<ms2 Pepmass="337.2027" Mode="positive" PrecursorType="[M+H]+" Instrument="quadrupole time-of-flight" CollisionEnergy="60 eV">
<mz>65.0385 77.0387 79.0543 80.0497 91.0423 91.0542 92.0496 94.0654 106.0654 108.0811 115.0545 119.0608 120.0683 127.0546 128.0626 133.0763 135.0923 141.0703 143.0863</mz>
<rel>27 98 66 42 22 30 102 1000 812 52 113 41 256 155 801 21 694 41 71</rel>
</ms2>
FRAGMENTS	135.0923 C8H11N2+, 128.0626 C10H8+, 120.0683 C7H8N2+, 106.0654 C7H8N+, 94.0654 C6H8N+
FORMULA	C20H24N4O
RDBE	11
SMILES	CN(C)c1cccc(CNC(=O)NCC2C3Cc4ccccc4C23)n1
